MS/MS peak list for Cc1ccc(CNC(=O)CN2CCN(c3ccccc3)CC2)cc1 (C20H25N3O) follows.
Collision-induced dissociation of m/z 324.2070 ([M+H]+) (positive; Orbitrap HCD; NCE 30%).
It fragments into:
mass <- c(175.1229, 105.0697, 70.0649, 132.0806, 324.2072, 160.0994)
height <- c(100, 17, 16, 10, 6, 5)
